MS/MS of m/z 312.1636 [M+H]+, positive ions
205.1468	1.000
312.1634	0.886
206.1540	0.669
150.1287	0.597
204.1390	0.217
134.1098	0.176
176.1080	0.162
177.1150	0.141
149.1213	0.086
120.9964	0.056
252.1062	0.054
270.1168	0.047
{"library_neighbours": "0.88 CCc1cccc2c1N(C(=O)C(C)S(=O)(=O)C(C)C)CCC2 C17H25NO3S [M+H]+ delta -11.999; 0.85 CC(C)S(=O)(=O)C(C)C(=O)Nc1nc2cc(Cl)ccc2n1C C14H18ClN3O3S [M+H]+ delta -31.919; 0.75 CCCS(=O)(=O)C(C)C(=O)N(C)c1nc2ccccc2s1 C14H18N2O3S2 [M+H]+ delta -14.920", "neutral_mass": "311.1555", "formula": "C16H25NO3S", "fragments": "206.1540 C13H20NO+; 205.1468 C13H19NO+; 150.1287 C10H16N+", "smiles": "CCN(C(=O)C(C)S(=O)(=O)C(C)C)c1cc(C)cc(C)c1", "name": "N-(3,5-dimethylphenyl)-N-ethyl-2-(propane-2-sulfonyl)propanamide", "instrument": "Bruker timsTOF Pro 2", "collision_energy": "20 eV", "ccs": "169.1"}
